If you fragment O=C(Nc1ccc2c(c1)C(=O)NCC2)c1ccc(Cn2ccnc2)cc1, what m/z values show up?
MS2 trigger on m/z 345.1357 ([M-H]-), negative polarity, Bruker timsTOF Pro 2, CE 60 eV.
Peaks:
strong (>30%): 67.031 132.045 156.070 187.051 277.098
medium (5-30%): 90.048 104.052 116.049 144.044 155.061 159.057 161.072 162.057 185.034 278.106
weak (<5%): 118.065 131.060
